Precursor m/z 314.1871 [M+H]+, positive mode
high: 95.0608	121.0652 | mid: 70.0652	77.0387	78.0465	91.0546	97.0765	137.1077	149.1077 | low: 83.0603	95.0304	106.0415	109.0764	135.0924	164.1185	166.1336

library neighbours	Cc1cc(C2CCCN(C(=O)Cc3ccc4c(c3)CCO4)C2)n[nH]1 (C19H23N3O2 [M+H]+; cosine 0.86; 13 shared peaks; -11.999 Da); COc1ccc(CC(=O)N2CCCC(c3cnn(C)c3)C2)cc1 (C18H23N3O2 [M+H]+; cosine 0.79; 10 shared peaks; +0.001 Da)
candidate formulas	C9H25FN7O2P (+2.2 ppm), C18H23N3O2 (+2.5 ppm), C14H29ClFNO3 (-6.9 ppm); 25 CHNOPSFCl formulas within 10 ppm
formula	C18H23N3O2
diagnostic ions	121.0652 = methoxybenzyl; 91.0546 = benzyl/tropylium; 77.0387 = phenyl
smiles	COc1ccc(CC(=O)N2CCCC(c3cc(C)[nH]n3)C2)cc1
instrument	Bruker timsTOF Pro 2
collision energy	60 eV
ccs	170.1
